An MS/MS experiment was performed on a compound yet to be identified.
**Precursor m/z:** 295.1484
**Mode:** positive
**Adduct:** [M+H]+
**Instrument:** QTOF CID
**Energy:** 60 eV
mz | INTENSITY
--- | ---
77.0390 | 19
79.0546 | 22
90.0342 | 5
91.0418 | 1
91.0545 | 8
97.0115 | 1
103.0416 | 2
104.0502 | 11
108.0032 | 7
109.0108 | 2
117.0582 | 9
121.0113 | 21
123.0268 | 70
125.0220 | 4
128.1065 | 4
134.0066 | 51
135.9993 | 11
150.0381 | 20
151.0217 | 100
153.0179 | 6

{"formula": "C15H22N2O2S", "smiles": "CSc1ccccc1C(=O)NCC(C)N1CCOCC1", "name": "2-(methylsulfanyl)-N-[2-(morpholin-4-yl)propyl]benzamide"}
